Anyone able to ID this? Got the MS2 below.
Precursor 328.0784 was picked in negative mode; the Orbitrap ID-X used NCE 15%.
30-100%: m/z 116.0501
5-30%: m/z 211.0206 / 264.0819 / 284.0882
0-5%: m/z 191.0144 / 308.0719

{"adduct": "[M-H]-", "formula": "C18H13F2NO3", "name": "Mitochonic acid 5", "smiles": "O=C(CC(C(=O)O)c1c[nH]c2ccccc12)c1ccc(F)cc1F"}
